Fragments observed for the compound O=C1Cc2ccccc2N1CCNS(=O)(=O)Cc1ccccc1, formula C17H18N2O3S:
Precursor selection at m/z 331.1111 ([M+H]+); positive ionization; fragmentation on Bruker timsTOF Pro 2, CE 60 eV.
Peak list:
91.054 = 100% "C7H7+"; 105.073 = 9%; 132.082 = 16% "C9H10N+"
Collision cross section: 172.3
